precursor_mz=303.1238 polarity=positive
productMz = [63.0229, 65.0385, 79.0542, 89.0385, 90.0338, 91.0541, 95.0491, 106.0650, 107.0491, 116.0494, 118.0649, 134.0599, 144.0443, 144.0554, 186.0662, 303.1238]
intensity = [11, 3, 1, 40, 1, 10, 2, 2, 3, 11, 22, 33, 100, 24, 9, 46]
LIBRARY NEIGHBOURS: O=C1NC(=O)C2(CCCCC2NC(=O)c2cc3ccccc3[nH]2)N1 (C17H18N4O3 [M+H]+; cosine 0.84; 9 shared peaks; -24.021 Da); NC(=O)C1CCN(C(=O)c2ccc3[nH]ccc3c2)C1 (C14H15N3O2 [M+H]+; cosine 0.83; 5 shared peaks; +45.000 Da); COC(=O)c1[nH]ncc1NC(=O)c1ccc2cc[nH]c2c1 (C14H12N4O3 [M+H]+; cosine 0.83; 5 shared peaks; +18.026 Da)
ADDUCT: [M+H]+
FORMULA: C18H14N4O
SMILES: O=C(Nc1cn[nH]c1-c1ccccc1)c1ccc2[nH]ccc2c1
INSTRUMENT: Orbitrap ID-X, MSn scans merged into one pseudo-MS2
COLLISION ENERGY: stepped or merged NCE 20/30/40/60
